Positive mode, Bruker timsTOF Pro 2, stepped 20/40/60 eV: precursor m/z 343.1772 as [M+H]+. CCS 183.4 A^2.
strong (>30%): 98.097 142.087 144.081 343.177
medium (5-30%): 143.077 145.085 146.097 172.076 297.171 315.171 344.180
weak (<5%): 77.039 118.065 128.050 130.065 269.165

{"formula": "C18H22N4O3", "smiles": "Cc1c(CC(=O)N2CCCC(C)(C(=O)O)C2)nnn1-c1ccccc1"}
